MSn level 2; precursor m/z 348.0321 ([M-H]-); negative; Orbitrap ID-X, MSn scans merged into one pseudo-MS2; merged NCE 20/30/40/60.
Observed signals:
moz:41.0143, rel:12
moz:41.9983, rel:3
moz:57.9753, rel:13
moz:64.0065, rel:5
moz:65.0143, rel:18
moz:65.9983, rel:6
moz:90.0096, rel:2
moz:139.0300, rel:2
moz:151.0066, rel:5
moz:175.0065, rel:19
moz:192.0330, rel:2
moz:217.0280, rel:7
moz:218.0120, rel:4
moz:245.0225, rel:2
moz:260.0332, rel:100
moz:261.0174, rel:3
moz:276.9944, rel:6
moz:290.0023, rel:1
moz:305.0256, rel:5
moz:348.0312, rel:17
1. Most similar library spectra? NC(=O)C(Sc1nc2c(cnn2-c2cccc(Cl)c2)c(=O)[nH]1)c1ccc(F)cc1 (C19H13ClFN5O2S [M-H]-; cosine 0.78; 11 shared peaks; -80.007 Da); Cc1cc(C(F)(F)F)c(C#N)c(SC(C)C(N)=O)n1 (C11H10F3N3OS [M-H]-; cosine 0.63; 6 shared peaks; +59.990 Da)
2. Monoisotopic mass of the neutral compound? 349.0400
3. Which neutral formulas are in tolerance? C13H14Cl2FN3O3 (-0.7 ppm), C14H12ClN5O2S (-1.9 ppm), C13H16ClNO6S (+2.0 ppm), C7H8F5N7O2S (+3.8 ppm), C8H17Cl2N5O4S (+4.4 ppm); 55 CHNOPSFCl formulas within 5 ppm
4. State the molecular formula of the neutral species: C14H12ClN5O2S
5. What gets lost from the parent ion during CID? CHNO (isocyanic acid) to 305.0256
6. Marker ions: 41.9983 = cyanate
7. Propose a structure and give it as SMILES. CC(Sc1nc2c(cnn2-c2cccc(Cl)c2)c(=O)[nH]1)C(N)=O
8. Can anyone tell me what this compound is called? HS38
